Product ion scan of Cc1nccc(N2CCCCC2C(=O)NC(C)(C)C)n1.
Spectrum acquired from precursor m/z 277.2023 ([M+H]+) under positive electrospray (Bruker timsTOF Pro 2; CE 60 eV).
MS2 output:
[79.0293:12]
[80.0498:18]
[84.0810:10]
[93.0455:12]
[94.0533:71]
[107.0616:7]
[110.0720:10]
[121.0769:24]
[122.0721:20]
[123.0798:21]
[133.0769:14]
[134.0723:31]
[136.0878:25]
[148.0880:100]
[162.1030:15]
[176.1191:69]
CCS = 169.6
